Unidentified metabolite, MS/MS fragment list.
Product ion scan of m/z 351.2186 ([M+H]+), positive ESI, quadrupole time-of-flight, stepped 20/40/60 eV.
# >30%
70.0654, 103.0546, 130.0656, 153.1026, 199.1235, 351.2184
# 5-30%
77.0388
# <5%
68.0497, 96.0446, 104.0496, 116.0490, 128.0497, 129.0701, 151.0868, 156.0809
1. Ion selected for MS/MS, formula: C21H27N4O+
2. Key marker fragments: 77.0388 = phenyl, 70.0654 = pyrrolinium (proline/pyrrolidine immonium)
3. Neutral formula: C21H26N4O
4. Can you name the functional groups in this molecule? tertiary amine; nitrile; benzene ring; pyridine; pyrrolidine
5. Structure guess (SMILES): CC(c1ccc(C#N)cc1)N1CCC(Oc2ccnc(CN(C)C)c2)C1
6. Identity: 4-{1-[3-({2-[(dimethylamino)methyl]pyridin-4-yl}oxy)pyrrolidin-1-yl]ethyl}benzonitrile
